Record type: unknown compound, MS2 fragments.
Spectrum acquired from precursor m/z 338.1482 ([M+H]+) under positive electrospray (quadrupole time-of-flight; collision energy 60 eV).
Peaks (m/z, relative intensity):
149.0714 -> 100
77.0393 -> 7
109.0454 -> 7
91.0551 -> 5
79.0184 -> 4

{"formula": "C17H18F3N3O", "smiles": "O=C(c1cc2n(n1)CCCC2)N(C)C(c1ccccc1)C(F)(F)F"}
